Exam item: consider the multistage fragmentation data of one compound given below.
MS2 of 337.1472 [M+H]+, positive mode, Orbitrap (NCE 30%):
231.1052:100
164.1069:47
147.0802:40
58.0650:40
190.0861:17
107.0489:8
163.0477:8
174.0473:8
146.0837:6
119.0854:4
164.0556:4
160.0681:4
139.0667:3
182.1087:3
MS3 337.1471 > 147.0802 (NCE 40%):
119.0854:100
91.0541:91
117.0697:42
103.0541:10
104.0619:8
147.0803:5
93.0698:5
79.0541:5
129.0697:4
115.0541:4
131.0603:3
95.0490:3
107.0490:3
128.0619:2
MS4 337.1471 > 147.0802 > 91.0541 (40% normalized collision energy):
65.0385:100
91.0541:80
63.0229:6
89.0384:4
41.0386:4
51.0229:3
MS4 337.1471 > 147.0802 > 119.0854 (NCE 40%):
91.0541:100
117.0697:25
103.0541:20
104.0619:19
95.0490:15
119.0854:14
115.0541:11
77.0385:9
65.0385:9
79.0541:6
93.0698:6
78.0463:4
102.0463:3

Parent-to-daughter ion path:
C16H19F2N4O2+ -(C6H8F2N4O)-> C10H11O+ -(C3H4O)-> C7H7+
C16H19F2N4O2+ -(C6H8F2N4O)-> C10H11O+ -(CO)-> C9H11+
State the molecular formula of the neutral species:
C16H18F2N4O2
Structure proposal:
CC1COc2ccccc2CN1C(=O)Nc1ccn(CC(F)F)n1
State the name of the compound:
N-[1-(2,2-difluoroethyl)-1H-pyrazol-3-yl]-3-methyl-2,3,4,5-tetrahydro-1,4-benzoxazepine-4-carboxamide
